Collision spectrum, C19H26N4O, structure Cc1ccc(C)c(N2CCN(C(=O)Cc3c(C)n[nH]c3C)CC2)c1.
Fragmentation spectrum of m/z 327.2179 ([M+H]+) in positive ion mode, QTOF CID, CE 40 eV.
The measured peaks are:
109.0766 = 1000; 133.0892 = 82; 134.0968 = 46; 137.0717 = 38; 146.0969 = 40; 148.1127 = 317; 189.1391 = 62; 191.1547 = 336
